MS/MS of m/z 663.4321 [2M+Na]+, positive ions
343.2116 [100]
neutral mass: 320.2212
formula: C17H28N4O2
fragments: 343.2116 C17H28N4NaO2+
instrument: Bruker timsTOF Pro 2
collision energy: 40 eV
ccs: 268.7
